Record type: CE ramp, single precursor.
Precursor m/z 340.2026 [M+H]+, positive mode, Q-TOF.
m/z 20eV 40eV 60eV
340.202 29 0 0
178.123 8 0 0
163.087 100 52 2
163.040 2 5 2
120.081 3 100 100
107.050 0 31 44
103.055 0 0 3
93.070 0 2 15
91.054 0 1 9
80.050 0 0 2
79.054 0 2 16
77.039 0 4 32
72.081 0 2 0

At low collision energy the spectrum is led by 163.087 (C9H11N2O+); at high energy, 120.081 (C8H10N+) takes over.
FORMULA	C20H25N3O2
NAME	N-[(5,6-dimethylpyridin-2-yl)methyl]-2,2-dimethyl-2,3,4,5-tetrahydro-1,4-benzoxazepine-4-carboxamide
SMILES	Cc1ccc(CNC(=O)N2Cc3ccccc3OC(C)(C)C2)nc1C
